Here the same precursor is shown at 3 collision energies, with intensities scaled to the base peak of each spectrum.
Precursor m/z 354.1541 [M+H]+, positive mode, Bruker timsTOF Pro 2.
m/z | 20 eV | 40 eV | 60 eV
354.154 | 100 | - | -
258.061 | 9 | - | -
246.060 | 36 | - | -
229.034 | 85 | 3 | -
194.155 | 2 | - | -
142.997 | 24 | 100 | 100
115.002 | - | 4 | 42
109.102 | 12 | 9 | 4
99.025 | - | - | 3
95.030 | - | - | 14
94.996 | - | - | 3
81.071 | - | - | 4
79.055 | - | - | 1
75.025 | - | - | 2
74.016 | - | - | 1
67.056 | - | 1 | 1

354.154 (C18H25FNO3S+) rules the low-energy spectrum, and 142.997 (C6H4FOS+) rules the high-energy one.
- Label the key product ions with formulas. 246.060 C10H13FNO3S+, 229.034 C10H10FO3S+, 142.997 C6H4FOS+, 115.002 C5H4FS+, 109.102 C8H13+, 95.030 C6H4F+
- Anyone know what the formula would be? C18H24FNO3S
- Tentative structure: c1cc(S(=O)(=O)CC(C)C(=O)NCCC2=CCCCC2)ccc1F
